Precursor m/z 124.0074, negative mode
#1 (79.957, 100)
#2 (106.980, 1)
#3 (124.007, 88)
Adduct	[M-H]-
Formula	C2H7NO3S
Precursor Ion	C2H6NO3S-
Fragments	79.957 O3S-
Smiles	NCCS(=O)(=O)O
Name	taurine
Reported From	Homo sapiens, Artemisia herba-alba, among others
Instrument	Orbitrap ID-X
Collision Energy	stepped or merged NCE 20/45/60
